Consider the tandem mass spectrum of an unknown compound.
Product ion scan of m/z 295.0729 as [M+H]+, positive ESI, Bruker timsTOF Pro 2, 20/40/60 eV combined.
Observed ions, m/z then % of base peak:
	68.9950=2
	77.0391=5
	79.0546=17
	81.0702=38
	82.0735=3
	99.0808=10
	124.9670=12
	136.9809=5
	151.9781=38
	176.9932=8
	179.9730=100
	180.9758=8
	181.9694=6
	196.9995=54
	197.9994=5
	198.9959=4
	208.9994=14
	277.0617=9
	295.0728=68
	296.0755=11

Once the [M+H]+ adduct is accounted for, M = 295.0729 - 1.0073 = 294.0656 Da.
Accurate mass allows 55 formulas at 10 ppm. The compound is C11H13F3N2O2S (+2.2 ppm, 5 rings plus double bonds).
Taking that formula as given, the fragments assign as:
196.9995 C5H4F3N2OS+, loss of C6H10O
179.9730 C5HF3NOS+, loss of C6H13NO
151.9781 C4HF3NS+, loss of C7H13NO2
81.0702 C6H9+, loss of C5H5F3N2O2S
79.0546 C6H7+, loss of C5H7F3N2O2S
Hence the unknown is O=C(NCC1CCCCO1)c1ncsc1C(F)(F)F, corresponding to C11H13F3N2O2S.
